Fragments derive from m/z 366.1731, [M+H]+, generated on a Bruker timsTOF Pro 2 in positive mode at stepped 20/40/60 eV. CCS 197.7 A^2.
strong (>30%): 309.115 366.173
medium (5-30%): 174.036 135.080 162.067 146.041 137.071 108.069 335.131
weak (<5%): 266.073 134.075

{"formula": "C20H20FN5O", "smiles": "CN1CCN(c2ccc(NC(=O)c3cc(F)c4ncccc4c3)cn2)CC1"}
